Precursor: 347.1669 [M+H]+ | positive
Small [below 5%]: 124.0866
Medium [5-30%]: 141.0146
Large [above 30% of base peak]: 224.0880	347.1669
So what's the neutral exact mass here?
346.1605
Possible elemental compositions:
C14H27N4O2PS (+1.1 ppm), C14H25F3O6 (-2.0 ppm), C18H20F2N4O (-2.6 ppm), C13H26N6OS2 (-3.8 ppm); 27 CHNOPSFCl formulas within 5 ppm
What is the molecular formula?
C18H20F2N4O
Which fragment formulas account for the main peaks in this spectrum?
224.0880 C12H12F2NO+, 141.0146 C7H3F2O+
Which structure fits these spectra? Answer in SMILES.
Cc1cnc(N(C)C2CCCN(C(=O)c3c(F)cccc3F)C2)nc1
So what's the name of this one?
N-[1-(2,6-difluorobenzoyl)piperidin-3-yl]-N,5-dimethylpyrimidin-2-amine
Which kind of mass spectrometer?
Orbitrap ID-X
Energy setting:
NCE 20%
